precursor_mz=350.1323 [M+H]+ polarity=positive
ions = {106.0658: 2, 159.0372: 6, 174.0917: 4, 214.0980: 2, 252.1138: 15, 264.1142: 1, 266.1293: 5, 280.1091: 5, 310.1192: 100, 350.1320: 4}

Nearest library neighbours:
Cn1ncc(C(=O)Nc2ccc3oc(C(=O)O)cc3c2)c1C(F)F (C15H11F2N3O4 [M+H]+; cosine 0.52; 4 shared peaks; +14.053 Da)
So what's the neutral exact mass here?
349.1238
Best-fit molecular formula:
C17H17F2N3O3
Unsaturation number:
10
Resolved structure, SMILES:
Cn1ncc(C(=O)OCC2CC(=O)N(c3ccccc3)C2)c1C(F)F
State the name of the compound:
(5-oxo-1-phenylpyrrolidin-3-yl)methyl 5-(difluoromethyl)-1-methyl-1H-pyrazole-4-carboxylate
Which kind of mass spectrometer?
Bruker timsTOF Pro 2
Collision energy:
20 eV
Collision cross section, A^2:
174.4
